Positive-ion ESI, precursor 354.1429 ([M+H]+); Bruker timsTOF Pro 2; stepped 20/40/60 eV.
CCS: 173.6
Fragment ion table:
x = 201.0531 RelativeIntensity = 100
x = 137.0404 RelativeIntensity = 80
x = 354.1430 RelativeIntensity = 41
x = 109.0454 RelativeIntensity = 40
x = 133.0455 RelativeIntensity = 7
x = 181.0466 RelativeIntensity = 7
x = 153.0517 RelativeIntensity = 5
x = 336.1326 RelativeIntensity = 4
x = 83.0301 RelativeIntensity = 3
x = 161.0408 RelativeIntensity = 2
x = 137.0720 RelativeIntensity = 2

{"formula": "C17H18F3N3O2", "smiles": "O=C(NC1CC(O)C1n1cccn1)c1ccccc1CCC(F)(F)F"}
